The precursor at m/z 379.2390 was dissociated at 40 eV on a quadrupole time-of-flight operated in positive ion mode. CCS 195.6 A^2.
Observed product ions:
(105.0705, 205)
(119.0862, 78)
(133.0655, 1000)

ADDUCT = [M+H]+
CANDIDATE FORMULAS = C24H30N2O2 (+2.6 ppm), C16H31F5N2O2 (+3.1 ppm), C19H36FO4P (-4.8 ppm), C17H27FN8O (+6.7 ppm); 35 CHNOPSFCl formulas within 10 ppm
FORMULA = C24H30N2O2
PRECURSOR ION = C24H31N2O2+
FRAGMENTS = 133.0655 C9H9O+, 119.0862 C9H11+, 105.0705 C8H9+
RDBE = 11
SMILES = Cc1cc(C)cc(C(=O)N2CCCC(C(=O)NCCc3ccccc3C)C2)c1
